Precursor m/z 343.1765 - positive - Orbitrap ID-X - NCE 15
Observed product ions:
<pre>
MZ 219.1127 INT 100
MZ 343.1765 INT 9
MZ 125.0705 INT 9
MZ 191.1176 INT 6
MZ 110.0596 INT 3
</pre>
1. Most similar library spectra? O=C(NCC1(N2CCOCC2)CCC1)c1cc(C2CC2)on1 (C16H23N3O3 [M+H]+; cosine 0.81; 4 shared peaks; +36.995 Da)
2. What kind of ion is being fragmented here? [M+H]+
3. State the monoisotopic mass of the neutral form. 342.1692
4. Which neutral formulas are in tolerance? C18H22N4O3 (+0.1 ppm), C16H24F2N4S (+0.7 ppm), C18H30O2S2 (+1.5 ppm), C11H28ClN6O2P (-2.2 ppm), C13H23ClN8O (+2.6 ppm); 25 CHNOPSFCl formulas within 5 ppm
5. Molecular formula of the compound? C18H22N4O3
6. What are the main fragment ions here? 219.1127 C12H15N2O2+, 191.1176 C11H15N2O+, 125.0705 C6H9N2O+
7. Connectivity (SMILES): Cc1cc(C)nc(OC2CCCN(C(=O)c3cc(C4CC4)on3)C2)n1
